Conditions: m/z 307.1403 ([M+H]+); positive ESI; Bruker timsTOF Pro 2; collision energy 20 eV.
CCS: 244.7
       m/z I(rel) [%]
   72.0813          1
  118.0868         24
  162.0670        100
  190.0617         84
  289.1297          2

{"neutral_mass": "306.1328", "formula": "C14H18N4O4", "fragments": "190.0617 C9H8N3O2+; 162.0670 C8H8N3O+; 118.0868 C5H12NO2+", "smiles": "CCCN(CC(=O)O)C(=O)Cc1c(C)[nH]c2ccnn2c1=O"}
